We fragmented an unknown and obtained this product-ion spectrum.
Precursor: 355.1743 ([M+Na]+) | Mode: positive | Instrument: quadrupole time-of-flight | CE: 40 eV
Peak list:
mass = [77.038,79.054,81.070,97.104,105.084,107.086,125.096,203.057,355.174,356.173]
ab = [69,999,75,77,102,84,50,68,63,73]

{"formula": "C17H24N4O3", "smiles": "C1(Nc2c(C#N)c(=O)n(C)c(=O)n2C)CC(OCC)C12CCCC2", "name": "6-({3-ethoxyspiro[3.4]octan-1-yl}amino)-1,3-dimethyl-2,4-dioxo-1,2,3,4-tetrahydropyrimidine-5-carbonitrile"}
